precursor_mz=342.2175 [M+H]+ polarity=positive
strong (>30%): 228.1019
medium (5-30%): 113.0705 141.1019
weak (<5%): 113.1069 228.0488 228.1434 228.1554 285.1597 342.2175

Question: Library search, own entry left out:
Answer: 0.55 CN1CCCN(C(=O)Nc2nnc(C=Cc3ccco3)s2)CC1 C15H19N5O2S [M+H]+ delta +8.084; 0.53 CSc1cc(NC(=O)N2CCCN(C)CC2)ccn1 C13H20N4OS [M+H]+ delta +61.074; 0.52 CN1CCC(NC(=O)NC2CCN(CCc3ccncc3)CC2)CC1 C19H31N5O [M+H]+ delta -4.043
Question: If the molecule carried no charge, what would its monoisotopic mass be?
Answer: 341.2103
Question: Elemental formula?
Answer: C20H27N3O2
Question: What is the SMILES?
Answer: CCn1cc(-c2ccc(OC)cc2)cc1C(=O)N1CCCN(C)CC1
Question: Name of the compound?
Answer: 1-[1-ETHYL-4-(4-METHOXYPHENYL)-1H-PYRROLE-2-CARBONYL]-4-METHYL-1,4-DIAZEPANE
Question: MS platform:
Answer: Orbitrap ID-X
Question: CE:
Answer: 30% (normalized)
